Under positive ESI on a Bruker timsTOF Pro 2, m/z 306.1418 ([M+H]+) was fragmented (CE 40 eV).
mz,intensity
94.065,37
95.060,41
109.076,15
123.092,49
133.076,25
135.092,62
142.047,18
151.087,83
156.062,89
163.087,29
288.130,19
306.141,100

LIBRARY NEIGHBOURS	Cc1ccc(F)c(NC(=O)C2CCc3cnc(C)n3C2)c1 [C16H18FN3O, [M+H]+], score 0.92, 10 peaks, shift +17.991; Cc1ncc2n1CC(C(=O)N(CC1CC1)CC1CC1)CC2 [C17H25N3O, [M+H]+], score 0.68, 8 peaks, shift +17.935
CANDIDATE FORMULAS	C16H17F2N3O (+1.8 ppm), C16H20FN3S (-5.5 ppm), C15H19N3O4 (-9.9 ppm); 26 CHNOPSFCl formulas within 10 ppm
FORMULA	C16H17F2N3O
FRAGMENTS	156.062 C8H8F2N+; 151.087 C8H11N2O+; 135.092 C8H11N2+; 123.092 C7H11N2+; 95.060 C5H7N2+
NAME	N-[3-(difluoromethyl)phenyl]-3-methyl-5H,6H,7H,8H-imidazo[1,5-a]pyridine-6-carboxamide
SMILES	Cc1ncc2n1CC(C(=O)Nc1cccc(C(F)F)c1)CC2
